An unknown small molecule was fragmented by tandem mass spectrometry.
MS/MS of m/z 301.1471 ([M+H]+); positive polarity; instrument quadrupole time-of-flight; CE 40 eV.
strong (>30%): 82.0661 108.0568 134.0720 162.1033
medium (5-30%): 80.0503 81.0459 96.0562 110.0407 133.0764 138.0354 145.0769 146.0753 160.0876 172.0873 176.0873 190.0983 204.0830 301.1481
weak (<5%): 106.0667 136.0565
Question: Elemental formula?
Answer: C16H17FN4O
Question: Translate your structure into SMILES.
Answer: O=C(Nc1ccccc1F)C1CCN(c2cnccn2)CC1
